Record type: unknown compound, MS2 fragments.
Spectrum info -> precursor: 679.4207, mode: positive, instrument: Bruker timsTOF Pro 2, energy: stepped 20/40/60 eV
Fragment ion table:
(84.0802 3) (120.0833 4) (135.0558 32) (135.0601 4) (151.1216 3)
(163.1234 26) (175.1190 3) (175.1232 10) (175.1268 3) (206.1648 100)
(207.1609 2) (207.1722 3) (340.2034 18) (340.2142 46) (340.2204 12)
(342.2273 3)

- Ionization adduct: [2M+H]+
- What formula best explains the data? C19H25N5O
- Sum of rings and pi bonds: 10
- Deduced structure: Cc1cncc(NC(=O)N(C)CC2CCN(C)C2c2cccnc2)c1
